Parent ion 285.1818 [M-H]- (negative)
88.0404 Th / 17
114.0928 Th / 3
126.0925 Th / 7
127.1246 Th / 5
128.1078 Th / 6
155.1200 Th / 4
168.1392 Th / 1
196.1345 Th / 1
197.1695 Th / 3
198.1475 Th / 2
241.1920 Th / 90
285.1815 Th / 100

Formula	C14H26N2O4
Precursor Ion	C14H25N2O4-
Fragments	241.1920 C13H25N2O2-; 128.1078 C7H14NO-; 127.1246 C7H15N2-; 126.0925 C7H12NO-; 88.0404 C3H6NO2-
Neutral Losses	CO2 (carbon dioxide) to 241.1920
Smiles	CC(C)C(C(=O)N(C)CC(=O)O)N1CC(C)OC(C)C1
Instrument	Bruker timsTOF Pro 2
Collision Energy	stepped 20/40/60 eV
Ccs	178.4
